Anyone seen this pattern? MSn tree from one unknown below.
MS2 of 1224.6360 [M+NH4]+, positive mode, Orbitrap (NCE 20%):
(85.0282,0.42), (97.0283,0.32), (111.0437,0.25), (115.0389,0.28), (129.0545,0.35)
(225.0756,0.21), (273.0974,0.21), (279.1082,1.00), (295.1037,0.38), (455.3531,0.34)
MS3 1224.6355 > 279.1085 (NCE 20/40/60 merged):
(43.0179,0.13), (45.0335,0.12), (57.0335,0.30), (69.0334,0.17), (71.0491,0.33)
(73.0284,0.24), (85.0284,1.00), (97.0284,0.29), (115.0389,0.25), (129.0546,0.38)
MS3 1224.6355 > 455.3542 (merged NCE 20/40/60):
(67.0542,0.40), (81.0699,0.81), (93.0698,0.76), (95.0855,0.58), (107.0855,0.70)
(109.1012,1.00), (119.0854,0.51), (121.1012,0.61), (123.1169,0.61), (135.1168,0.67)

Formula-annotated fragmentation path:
C58H98NO26+ -(C28H51NO23)-> C30H47O3+
1. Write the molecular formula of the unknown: C58H94O26
2. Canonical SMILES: CC(C)=CC1CC(C)(O)C2C3CCC4C5(C)CCC(OC6OCC(O)C(OC7OC(COC8OC(CO)C(O)C(O)C8O)C(O)C(O)C7OC7OCC(O)C(O)C7O)C6OC6OC(C)C(O)C(O)C6O)C(C)(C)C5CCC4(C)C34COC2(C4)O1
3. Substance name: Jujuboside A
